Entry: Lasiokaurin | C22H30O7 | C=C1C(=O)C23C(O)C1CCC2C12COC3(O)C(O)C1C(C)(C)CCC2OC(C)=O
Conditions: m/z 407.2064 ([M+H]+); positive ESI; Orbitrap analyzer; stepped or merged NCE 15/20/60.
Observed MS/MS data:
* 105.069:16 "C8H9+"
* 133.064:19 "C9H9O+"
* 265.159:10
* 281.154:25 "C19H21O2+"
* 283.169:28 "C19H23O2+"
* 299.164:35 "C19H23O3+"
* 301.180:10 "C19H25O3+"
* 311.164:30 "C20H23O3+"
* 329.175:100 "C20H25O4+"
* 343.190:12 "C21H27O4+"
* 371.185:15 "C22H27O5+"
* 389.195:54 "C22H29O6+"
